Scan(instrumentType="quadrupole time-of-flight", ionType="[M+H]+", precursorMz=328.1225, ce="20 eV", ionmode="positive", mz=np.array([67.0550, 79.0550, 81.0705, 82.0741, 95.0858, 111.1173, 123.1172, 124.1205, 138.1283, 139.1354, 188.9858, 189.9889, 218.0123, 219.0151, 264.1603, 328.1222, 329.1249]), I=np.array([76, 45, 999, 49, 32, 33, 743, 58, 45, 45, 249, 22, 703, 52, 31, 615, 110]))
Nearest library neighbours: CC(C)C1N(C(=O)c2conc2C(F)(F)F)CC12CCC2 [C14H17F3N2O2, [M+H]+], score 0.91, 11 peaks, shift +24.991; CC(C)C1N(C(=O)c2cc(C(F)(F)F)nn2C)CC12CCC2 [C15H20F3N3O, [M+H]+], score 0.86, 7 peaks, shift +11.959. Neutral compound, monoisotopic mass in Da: 327.1140. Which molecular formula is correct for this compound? C15H21NO5S. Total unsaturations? 6. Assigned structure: COC(=O)c1coc(S(=O)(=O)N2CCCC3(CCCC3)C2)c1.
